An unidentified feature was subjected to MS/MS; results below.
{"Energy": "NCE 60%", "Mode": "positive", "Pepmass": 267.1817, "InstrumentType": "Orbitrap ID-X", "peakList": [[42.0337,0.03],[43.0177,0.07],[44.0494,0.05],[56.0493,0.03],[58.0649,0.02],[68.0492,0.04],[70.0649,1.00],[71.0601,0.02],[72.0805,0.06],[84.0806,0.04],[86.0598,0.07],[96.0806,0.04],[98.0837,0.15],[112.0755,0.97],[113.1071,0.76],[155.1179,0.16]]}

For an [M+H]+ ion, the uncharged species has mass 267.1817 - 1.0073 = 266.1744 Da.
Candidates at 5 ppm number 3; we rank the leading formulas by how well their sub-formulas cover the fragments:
C13H22N4O2 +0.6 ppm, 100%
C10H23FN4O3 -3.7 ppm, 66%
C8H23ClN8 +3.8 ppm, 61%
Chosen: C13H22N4O2. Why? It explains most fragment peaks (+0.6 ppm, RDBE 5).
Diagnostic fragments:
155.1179 C8H15N2O+, loss of C5H8N2O
113.1071 C6H13N2+, loss of C7H10N2O2
112.0755 C6H10NO+, loss of C7H13N3O
98.0837 C5H10N2+, loss of C8H13N2O2
70.0649 C4H8N+, loss of C9H15N3O2
Each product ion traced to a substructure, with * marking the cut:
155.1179 *C(C)N1CCN(C(C)=O)CC1
113.1071 *C(C)N1CCN(*)CC1
112.0755 *CCN(CC*)C(C)=O
Correct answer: CC(=O)N1CCN(C(C)c2nc(C(C)C)no2)CC1 with formula C13H22N4O2
A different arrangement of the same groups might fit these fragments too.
